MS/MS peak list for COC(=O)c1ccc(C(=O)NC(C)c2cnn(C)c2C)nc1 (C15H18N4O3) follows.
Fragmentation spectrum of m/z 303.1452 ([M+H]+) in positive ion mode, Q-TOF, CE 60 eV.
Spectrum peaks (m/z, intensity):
67.042/4; 77.038/3; 78.035/2 C5H4N+; 80.050/19 C5H6N+; 82.066/21; 83.060/3 C4H7N2+; 92.050/13 C6H6N+; 93.021/9; 94.065/3 C6H8N+; 95.061/9 C5H7N2+; 96.082/2; 97.077/21 C5H9N2+; 106.066/2 C7H8N+; 107.061/12 C6H7N2+; 108.045/2 C6H6NO+; 108.069/13 C6H8N2+; 123.092/100 C7H11N2+; 136.040/45 C7H6NO2+; 154.050/2; 166.098/3 C8H12N3O+
Collision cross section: 180.3
